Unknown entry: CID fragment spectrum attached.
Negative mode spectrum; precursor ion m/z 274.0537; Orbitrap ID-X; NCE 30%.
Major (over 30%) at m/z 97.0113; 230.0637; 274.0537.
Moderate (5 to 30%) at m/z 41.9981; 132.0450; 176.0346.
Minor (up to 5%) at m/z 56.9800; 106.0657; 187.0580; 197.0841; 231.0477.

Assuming [M-H]-, what neutral mass results? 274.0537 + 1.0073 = 275.0610 Da.
My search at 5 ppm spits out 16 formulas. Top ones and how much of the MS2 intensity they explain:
C12H15F2NS2 -1.5 ppm, 54%
C14H13NO3S -2.3 ppm, 100%
C9H13F4NO2S +2.4 ppm, 54%
C6H15ClFN5O2S -3.4 ppm, 98%
C14H13NO3S (-2.3 ppm, RDBE 9) gives the best fit to the product ions.
How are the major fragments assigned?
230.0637 C13H12NOS-, loss of carbon dioxide (CO2)
176.0346 C9H6NO3-, loss of C5H6S
132.0450 C8H6NO-, loss of C6H6O2S
97.0113 C5H5S-, loss of C9H7NO3
41.9981 CNO-, loss of C13H12O2S; cyanate
Substructures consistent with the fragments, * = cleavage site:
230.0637 *c1ccc(NC(=O)c2cscc2C)cc1C
176.0346 *C(=O)Nc1ccc(C(=O)O)c(C)c1
97.0113 *c1cscc1C
Match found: C14H13NO3S / Cc1cc(NC(=O)c2cscc2C)ccc1C(=O)O
